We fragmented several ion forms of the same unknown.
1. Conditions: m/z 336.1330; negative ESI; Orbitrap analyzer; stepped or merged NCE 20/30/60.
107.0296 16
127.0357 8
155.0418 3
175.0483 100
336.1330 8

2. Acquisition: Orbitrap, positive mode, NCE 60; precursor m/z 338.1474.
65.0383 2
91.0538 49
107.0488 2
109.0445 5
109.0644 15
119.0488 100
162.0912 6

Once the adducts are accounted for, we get 337.1403 from 336.1330 as [M-H]-; 337.1401 from 338.1474 as [M+H]+.
1. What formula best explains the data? C17H18F3N3O
2. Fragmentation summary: from the [M+H]+ precursor, 162.0912 C10H12NO+; 119.0488 C8H7O+; 91.0538 C7H7+
3. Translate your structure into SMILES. Cc1ccccc1C(=O)NCCn1nc(C(F)(F)F)cc1C1CC1
